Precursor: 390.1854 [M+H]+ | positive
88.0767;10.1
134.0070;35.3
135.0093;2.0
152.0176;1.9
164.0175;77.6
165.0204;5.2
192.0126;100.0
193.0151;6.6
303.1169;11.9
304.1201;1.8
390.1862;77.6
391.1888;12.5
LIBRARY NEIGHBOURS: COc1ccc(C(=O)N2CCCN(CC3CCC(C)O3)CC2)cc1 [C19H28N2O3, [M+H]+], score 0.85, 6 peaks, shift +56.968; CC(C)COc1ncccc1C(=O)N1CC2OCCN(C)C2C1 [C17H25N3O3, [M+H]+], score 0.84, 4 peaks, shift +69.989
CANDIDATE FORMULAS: C14H26F3N3O6 (+1.9 ppm), C20H27N3O3S (+2.1 ppm), C12H23N9O6 (+2.6 ppm), C17H29Cl2N5O (+8.2 ppm); 88 CHNOPSFCl formulas within 10 ppm
FORMULA: C20H27N3O3S
FRAGMENTS: 303.1169 C16H19N2O2S+, 192.0126 C9H6NO2S+, 164.0175 C8H6NOS+, 134.0070 C7H4NS+, 88.0767 C4H10NO+
NEUTRAL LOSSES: C4H9NO (morpholine) to 303.1169
SMILES: O=C(Cn1ccc2sccc2c1=O)NCC1(N2CCOCC2)CCCCC1
INSTRUMENT: Bruker timsTOF Pro 2
COLLISION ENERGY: stepped 20/40/60 eV
CCS: 184.6
